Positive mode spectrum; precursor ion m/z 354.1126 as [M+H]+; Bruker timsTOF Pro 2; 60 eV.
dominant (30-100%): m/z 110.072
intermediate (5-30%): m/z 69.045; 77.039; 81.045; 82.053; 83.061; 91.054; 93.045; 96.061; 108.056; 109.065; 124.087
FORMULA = C15H19N3O5S
SMILES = CCN(c1cnn(C)c1)S(=O)(=O)c1ccc(OC)c(CC(=O)O)c1
